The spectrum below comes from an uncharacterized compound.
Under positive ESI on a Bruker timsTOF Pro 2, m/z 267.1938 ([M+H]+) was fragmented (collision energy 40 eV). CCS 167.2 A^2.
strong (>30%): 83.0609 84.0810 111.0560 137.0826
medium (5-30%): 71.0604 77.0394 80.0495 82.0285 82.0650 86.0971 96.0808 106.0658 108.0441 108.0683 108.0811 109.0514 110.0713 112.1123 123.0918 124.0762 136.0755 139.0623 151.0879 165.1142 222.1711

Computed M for [M+H]+: 267.1938 - 1.0073 = 266.1865
How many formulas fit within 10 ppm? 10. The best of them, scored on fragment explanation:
C9H23FN6O2 -0.5 ppm, 26%
C10H27N4O2P -2.4 ppm, 22%
C12H22N6O +3.8 ppm, 100%
Final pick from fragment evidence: C12H22N6O, at +3.8 ppm, RDBE 5.
With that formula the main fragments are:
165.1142 C8H13N4+, loss of C4H10N2O
139.0623 C5H7N4O+, loss of C7H16N2
137.0826 C6H9N4+, loss of C6H14N2O
111.0560 C5H7N2O+, loss of C7H16N4
96.0808 C6H10N+, loss of C6H13N5O
86.0971 C5H12N+, loss of C7H11N5O
84.0810 C5H10N+, loss of C7H13N5O
83.0609 C4H7N2+, loss of C8H16N4O
80.0495 C5H6N+, loss of C7H17N5O
Suggested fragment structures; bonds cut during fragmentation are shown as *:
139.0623 *C(=O)c1cn(CCN)nn1
111.0560 *C(=O)NCC(*)N(C)C
96.0808 *C(C1CC1)N(C)C
83.0609 *NCC(*)N(C)C
Record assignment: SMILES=C1(C(CNC(=O)c2cn(CCN)nn2)N(C)C)CC1; formula=C12H22N6O
